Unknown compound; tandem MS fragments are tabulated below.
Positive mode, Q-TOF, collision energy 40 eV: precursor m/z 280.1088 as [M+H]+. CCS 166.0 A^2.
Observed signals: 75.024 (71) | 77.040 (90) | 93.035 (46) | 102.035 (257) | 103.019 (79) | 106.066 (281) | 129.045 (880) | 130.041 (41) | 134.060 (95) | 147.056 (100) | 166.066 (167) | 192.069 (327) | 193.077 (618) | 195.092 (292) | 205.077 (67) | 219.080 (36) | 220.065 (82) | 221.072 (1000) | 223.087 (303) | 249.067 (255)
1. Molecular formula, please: C16H13N3O2
2. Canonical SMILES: CNC(=O)c1cccc(Oc2cnc3ccccc3n2)c1
